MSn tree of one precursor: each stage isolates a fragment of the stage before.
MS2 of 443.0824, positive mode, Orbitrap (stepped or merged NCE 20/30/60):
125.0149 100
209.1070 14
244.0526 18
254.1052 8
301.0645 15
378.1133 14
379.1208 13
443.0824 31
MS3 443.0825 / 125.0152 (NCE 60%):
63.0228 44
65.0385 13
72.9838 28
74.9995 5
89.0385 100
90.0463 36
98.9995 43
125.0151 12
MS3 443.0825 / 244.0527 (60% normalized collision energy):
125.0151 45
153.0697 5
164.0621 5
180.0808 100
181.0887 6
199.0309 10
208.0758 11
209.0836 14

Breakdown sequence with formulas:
C22H20ClN2O4S+, minus C15H14N2O4S gives C7H6Cl+
ADDUCT	[M+H]+
FORMULA	C22H19ClN2O4S
SMILES	Cc1ccc2c(c1)N(C)C(=O)c1cc(NS(=O)(=O)Cc3ccccc3Cl)ccc1O2
